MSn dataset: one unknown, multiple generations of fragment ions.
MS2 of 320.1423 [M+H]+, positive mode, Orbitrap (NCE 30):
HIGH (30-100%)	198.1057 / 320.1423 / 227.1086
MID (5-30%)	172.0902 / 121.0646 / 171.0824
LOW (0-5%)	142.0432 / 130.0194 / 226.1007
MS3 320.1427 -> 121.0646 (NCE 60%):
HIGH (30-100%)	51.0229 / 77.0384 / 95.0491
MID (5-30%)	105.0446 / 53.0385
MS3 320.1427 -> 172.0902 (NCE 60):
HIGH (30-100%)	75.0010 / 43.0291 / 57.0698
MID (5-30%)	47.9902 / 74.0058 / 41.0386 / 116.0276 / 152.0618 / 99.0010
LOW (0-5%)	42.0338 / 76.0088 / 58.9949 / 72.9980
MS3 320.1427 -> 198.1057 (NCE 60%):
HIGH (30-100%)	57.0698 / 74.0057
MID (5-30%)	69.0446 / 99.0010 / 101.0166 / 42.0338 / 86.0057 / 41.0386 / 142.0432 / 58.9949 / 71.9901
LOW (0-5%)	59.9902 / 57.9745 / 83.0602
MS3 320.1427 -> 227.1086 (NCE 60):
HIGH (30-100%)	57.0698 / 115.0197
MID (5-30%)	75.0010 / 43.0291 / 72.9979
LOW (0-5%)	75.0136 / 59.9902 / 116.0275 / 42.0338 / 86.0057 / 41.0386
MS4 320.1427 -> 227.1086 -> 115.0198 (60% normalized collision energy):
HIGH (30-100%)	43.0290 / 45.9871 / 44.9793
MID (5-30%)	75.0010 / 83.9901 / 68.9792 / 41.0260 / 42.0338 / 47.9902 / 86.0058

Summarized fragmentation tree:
C16H22N3O2S+ -(C8H13N3OS)-> C8H9O+
C16H22N3O2S+ -(C9H8O2)-> C7H14N3S+
C16H22N3O2S+ -(C7H6O2)-> C9H16N3S+
C16H22N3O2S+ -(C6H5O)-> C10H17N3OS+ -(C7H12O)-> C3H5N3S+
FORMULA	C16H21N3O2S
SMILES	CC(Oc1ccccc1)C(=O)Nc1nnc(CC(C)(C)C)s1
